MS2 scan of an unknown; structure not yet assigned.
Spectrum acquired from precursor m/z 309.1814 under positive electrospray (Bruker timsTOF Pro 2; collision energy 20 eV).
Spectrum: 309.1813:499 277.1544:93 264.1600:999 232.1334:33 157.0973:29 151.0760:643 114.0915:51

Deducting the [M+H]+ adduct from the precursor gives 309.1814 - 1.0073 = 308.1741 Da.
Considering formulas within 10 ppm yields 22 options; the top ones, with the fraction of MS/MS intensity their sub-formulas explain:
C9H24N8O2S -0.6 ppm, 93%
C16H24N2O4 +1.7 ppm, 100%
C14H26F2N2OS +2.4 ppm, 62%
C11H25ClN6O2 +4.5 ppm, 46%
C16H24N2O4 explains the most fragment signal, so it is taken as the formula (+1.7 ppm, 6 rings plus double bonds).
Main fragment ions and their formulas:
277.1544 C15H21N2O3+, loss of methanol (CH4O)
264.1600 C15H22NO3+, loss of formamide (or NH3 + CO) (CH3NO)
232.1334 C14H18NO2+, loss of C2H7NO2
151.0760 C9H11O2+, loss of C7H14N2O2
114.0915 C6H12NO+, loss of C10H13NO3
Fragment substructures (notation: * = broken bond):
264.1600 *C1(COC)CCCN1Cc1cc(OC)cc(OC)c1
151.0760 *Cc1cc(OC)cc(OC)c1
114.0915 *N1CCCC1(*)COC
Pretty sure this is COCC1(C(N)=O)CCCN1Cc1cc(OC)cc(OC)c1 - formula checks out as C16H24N2O4.
